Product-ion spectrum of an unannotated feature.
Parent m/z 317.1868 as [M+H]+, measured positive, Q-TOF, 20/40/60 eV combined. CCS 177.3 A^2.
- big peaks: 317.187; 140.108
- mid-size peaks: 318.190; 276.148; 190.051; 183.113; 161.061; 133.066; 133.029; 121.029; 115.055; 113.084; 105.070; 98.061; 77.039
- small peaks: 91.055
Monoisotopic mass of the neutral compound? 316.1787
Formula, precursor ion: C18H25N2O3+
What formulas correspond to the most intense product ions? 183.113 C9H15N2O2+; 161.061 C10H9O2+; 140.108 C8H14NO+; 133.066 C9H9O+; 133.029 C8H5O2+; 115.055 C9H7+; 113.084 C6H11NO+; 105.070 C8H9+
What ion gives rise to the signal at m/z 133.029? C8H5O2+
Which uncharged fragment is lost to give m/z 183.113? C9H10O
Which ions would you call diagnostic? 77.039 = phenyl
Which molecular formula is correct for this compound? C18H24N2O3
Unsaturation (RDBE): 8
Groups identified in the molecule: amide; tertiary amine; benzene ring; morpholine
Proposed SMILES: C=CCOc1ccccc1C(=O)NC1CC(N2CCOCC2)C1
